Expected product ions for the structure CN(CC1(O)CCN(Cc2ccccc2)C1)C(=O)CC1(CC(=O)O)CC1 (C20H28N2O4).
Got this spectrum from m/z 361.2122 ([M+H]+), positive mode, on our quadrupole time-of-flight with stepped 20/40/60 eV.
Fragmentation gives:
> 30 %: 361.2131 [C20H29N2O4+]	172.1126 [C12H14N+]	91.0545 [C7H7+] | 5–30 %: 221.1654 [C13H21N2O+]	160.1126 [C11H14N+] | ≤ 5 %: 343.2024 [C20H27N2O3+]
